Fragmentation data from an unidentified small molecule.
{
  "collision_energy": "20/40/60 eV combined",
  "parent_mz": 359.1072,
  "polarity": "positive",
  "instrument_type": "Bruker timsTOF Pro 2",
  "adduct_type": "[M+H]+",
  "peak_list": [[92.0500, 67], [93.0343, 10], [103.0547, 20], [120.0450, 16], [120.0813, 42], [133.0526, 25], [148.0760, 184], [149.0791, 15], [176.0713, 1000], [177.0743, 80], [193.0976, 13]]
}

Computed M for [M+H]+: 359.1072 - 1.0073 = 358.0999
118 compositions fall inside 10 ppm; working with C18H18N2O4S (+3.3 ppm; RDBE 11).
Working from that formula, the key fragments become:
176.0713 C10H10NO2+, loss of C8H9NO2S
148.0760 C9H10NO+, loss of C9H9NO3S
120.0813 C8H10N+, loss of C10H9NO4S
92.0500 C6H6N+, loss of C12H13NO4S
Taken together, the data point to CCC(=O)Nc1cccc(C(=O)NC2CS(=O)(=O)c3ccccc32)c1 (C18H18N2O4S).
